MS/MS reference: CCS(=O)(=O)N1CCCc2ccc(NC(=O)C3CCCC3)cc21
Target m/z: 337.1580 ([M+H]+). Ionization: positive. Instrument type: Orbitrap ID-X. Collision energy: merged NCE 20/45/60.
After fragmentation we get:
69.0695 (31, C5H9+), 130.0647 (9, C9H8N+), 132.0679 (2), 147.0914 (54, C9H11N2+), 148.0991 (53, C9H12N2+), 241.1007 (2, C11H17N2O2S+), 243.1493 (18, C15H19N2O+), 244.1571 (20, C15H20N2O+), 337.1580 (100, C17H25N2O3S+)
